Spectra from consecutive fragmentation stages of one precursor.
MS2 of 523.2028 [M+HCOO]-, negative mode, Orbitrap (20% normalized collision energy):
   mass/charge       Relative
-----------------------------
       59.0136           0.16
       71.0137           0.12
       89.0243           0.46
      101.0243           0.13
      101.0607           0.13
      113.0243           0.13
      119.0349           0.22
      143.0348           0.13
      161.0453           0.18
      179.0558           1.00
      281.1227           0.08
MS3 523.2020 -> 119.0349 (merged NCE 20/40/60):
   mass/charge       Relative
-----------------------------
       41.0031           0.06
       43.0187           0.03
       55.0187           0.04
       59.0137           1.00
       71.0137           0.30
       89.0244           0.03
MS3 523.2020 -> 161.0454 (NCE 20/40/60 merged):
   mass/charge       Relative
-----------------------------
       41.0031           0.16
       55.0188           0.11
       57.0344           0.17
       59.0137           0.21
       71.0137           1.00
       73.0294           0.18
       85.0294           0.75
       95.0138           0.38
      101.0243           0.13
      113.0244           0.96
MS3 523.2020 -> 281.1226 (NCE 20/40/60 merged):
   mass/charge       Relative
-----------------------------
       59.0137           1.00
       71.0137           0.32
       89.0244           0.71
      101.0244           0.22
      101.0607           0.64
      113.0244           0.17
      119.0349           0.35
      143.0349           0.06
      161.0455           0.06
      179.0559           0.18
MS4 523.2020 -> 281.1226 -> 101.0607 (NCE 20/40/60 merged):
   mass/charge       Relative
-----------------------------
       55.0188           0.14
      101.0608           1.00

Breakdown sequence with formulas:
C22H35O14- -(C18H28O10)-> C4H7O4-
C22H35O14- -(C16H26O9)-> C6H9O5-
Write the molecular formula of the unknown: C21H34O12
To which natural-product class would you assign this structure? Terpenoids / Monoterpenoids
Give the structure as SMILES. CC(C)CC(=O)OC1OC=C(COC2OC(CO)C(O)C(O)C2O)C2CC(O)C(O)(CO)C12
Name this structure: Kanokoside B
